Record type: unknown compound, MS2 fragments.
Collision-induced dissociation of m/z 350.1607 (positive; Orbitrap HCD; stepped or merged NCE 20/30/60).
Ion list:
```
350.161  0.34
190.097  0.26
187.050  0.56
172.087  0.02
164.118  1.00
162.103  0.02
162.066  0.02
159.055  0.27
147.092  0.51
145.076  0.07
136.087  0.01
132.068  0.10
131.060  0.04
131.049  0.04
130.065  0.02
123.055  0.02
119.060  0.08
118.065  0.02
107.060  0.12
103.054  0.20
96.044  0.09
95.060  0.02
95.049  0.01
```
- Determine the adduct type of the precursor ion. [M+H]+
- Neutral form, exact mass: 349.1539
- formula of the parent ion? C19H20N5O2+
- Neutral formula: C19H19N5O2
- Enter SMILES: O=C(Cc1n[nH]c(=O)c2ccccc12)NC1CCN(c2ccccn2)C1
